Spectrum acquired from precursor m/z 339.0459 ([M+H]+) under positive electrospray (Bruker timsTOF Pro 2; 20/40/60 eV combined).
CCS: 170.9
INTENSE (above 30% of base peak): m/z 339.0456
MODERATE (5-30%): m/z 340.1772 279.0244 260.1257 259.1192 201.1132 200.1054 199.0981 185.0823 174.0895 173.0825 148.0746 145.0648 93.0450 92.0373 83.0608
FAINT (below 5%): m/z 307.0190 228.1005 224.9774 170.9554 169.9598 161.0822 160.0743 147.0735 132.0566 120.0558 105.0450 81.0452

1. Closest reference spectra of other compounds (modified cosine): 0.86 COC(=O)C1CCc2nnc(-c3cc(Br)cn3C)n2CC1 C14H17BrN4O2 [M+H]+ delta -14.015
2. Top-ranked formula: C13H15BrN4O2
3. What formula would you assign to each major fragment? 201.1132 C11H13N4+, 185.0823 C10H9N4+, 173.0825 C9H9N4+
4. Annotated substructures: ester; methoxy; aryl bromide
5. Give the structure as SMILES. COC(=O)C1CCc2nnc(-c3cc(Br)c[nH]3)n2CC1
